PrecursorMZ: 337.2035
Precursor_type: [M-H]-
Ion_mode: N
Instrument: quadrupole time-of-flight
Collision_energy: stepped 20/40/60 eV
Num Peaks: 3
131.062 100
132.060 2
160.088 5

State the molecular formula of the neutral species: C20H26N4O
Which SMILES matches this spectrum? CC(CC(=O)NCCc1nc2ccccc2n1C(C)C)n1cccc1
